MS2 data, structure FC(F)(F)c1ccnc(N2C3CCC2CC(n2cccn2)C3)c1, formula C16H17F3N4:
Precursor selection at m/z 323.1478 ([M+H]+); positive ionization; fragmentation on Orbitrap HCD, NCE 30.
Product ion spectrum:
# minor (0-5%)
323.1485 [C16H18F3N4+]
# moderate (5-30%)
163.0479 [C6H6F3N2+] 93.0698 [C7H9+]
# major (30-100%)
255.1107 [C13H14F3N2+]
